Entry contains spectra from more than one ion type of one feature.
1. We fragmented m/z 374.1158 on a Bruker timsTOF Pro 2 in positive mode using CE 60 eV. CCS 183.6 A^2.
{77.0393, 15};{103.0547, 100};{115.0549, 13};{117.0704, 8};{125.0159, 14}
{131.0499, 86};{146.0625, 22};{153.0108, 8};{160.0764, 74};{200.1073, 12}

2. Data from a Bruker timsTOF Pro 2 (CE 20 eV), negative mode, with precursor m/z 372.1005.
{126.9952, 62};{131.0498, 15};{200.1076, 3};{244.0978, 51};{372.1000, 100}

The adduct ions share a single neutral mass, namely 373.1085 from 374.1158 as [M+H]+, 373.1078 from 372.1005 as [M-H]-.
FORMULA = C20H20ClNO4
FRAGMENTS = from the [M-H]- precursor, 244.0978 C14H14NO3-; 131.0498 C9H7O-; 126.9952 C6H4ClO-
SMILES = O=C(O)c1ccccc1CCC(=O)N1CCC(Oc2ccccc2Cl)C1
NAME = 2-{3-[3-(2-chlorophenoxy)pyrrolidin-1-yl]-3-oxopropyl}benzoic acid
